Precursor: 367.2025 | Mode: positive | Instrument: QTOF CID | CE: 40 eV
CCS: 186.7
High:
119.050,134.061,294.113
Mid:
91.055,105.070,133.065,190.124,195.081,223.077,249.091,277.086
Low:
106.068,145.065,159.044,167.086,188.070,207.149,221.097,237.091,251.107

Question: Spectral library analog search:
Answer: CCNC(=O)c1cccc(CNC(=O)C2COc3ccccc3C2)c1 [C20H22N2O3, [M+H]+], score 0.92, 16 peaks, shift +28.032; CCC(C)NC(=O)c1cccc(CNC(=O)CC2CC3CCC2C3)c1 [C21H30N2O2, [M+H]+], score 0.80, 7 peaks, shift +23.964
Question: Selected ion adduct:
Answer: [M+H]+
Question: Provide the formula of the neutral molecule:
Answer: C22H26N2O3
Question: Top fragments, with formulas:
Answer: 294.113 C18H16NO3+, 134.061 C8H8NO+, 119.050 C8H7O+
Question: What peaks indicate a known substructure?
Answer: 91.055 = benzyl/tropylium
Question: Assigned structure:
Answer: CCC(C)NC(=O)c1cccc(CNC(=O)C2COc3ccccc3C2)c1
